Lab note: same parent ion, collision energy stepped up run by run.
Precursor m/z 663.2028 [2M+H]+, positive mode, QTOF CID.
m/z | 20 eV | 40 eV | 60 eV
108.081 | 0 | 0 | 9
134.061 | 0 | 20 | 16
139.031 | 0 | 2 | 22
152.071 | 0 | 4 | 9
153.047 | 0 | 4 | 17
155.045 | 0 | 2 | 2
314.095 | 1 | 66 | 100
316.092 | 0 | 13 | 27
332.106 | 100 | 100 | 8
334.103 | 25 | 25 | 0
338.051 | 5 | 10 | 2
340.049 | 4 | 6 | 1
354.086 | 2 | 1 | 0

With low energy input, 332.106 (C18H19ClNO3+) is the prominent product ion; with high energy input, 314.095 (C18H17ClNO2+) is.
1. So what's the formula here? C18H18ClNO3
2. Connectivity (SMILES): Cc1ccc(CCC(=O)Nc2cc(C(=O)O)ccc2C)cc1Cl
